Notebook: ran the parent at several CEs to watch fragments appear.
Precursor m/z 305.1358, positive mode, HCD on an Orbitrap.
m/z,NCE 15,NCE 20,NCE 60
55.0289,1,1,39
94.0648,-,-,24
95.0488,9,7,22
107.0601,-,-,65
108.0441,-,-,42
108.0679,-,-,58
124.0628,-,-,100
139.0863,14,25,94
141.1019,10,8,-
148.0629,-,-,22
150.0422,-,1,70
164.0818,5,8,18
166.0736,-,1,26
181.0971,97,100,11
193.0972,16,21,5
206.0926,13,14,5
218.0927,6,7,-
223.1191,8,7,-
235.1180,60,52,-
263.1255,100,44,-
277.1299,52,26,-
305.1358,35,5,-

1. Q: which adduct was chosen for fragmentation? [M+H]+
2. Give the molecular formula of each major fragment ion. 263.1255 C11H15N6O2+; 193.0972 C10H13N2O2+; 181.0971 C9H13N2O2+; 166.0736 C8H10N2O2+; 148.0629 C8H8N2O+; 139.0863 C7H11N2O+; 108.0679 C6H8N2+; 107.0601 C6H7N2+
3. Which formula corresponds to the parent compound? C13H16N6O3
4. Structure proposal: COc1ccc(NC(C)=O)cc1NC(=O)CCn1cnnn1
